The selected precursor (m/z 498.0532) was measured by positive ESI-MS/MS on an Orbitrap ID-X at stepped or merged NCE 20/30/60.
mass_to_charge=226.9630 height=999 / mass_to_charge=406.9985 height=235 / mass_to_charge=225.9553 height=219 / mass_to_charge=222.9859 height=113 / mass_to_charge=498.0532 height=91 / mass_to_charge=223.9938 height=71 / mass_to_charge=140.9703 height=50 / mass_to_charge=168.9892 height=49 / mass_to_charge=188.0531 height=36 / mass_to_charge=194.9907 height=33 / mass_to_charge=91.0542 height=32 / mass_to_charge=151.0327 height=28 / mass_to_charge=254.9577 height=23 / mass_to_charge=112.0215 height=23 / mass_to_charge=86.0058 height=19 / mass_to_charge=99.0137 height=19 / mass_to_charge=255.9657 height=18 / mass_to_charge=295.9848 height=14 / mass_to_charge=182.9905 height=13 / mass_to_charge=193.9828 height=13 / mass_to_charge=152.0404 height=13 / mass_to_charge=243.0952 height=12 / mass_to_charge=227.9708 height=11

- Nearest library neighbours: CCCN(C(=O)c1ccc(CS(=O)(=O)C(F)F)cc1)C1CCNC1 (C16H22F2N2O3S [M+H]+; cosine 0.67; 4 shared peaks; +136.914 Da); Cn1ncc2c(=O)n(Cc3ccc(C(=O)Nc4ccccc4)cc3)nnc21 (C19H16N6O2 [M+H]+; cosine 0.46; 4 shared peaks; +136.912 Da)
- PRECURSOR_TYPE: [M]+
- Assigned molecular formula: C24H21ClN3OS3+
- Interpreted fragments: 406.9985 C17H14ClN3OS3+, 91.0542 C7H7+
- Proposed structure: CCn1c(=Cc2scc[n+]2Cc2ccccc2)sc(=C2Sc3cc(Cl)ccc3N2C)c1=O
